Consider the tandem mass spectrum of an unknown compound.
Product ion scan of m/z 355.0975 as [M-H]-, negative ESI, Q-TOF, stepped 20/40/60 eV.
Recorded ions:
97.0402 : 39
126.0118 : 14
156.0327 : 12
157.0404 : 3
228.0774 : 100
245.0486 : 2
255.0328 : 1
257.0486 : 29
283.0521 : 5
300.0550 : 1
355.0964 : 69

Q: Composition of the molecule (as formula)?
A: C18H17ClN4O2
Q: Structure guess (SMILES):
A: CCc1nnc(CNc2ccccc2C(=O)Nc2ccc(Cl)cc2)o1
